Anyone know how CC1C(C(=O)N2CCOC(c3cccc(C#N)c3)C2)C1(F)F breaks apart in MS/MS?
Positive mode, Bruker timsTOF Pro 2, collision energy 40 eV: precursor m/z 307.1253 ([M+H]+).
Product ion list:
Intermediate: [116.049 [C8H6N+], 145.076 [C9H9N2+], 130.064 [C9H8N+], 154.065 [C11H8N+], 69.033 [C4H5O+], 143.061]
Dominant: [71.029 [C4H4F+], 119.030 [C5H5F2O+], 99.024 [C5H4FO+], 189.103 [C11H13N2O+], 171.092 [C11H11N2+], 91.035 [C4H5F2+]]
Collision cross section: 171.1
